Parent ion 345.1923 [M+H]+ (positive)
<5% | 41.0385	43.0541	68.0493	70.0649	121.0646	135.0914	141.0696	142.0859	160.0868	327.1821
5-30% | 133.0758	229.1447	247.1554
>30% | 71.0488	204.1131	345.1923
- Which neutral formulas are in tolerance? C18H24N4O3 (+0.5 ppm), C16H26F2N4S (+1.2 ppm), C15H28ClF3N2O (+2.3 ppm); 22 CHNOPSFCl formulas within 5 ppm
- Formula: C18H24N4O3
- Note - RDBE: 9
- Resolved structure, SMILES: Cc1cc(C(=O)N2CCN(C(=O)C3CCCO3)CC2)nc(C2CC2)n1
- Instrument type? Orbitrap ID-X
- Energy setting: NCE 20/45/60 merged
